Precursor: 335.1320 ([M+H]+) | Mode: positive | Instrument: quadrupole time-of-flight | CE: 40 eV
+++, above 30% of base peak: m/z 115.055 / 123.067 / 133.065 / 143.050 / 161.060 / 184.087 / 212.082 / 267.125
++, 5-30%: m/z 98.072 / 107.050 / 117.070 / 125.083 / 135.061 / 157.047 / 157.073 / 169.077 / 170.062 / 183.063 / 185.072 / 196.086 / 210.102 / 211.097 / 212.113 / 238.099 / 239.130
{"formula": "C16H16F2N4O2", "smiles": "O=C(C1CC1c1ccc(OC(F)F)cc1)N1CCn2ncnc2C1"}
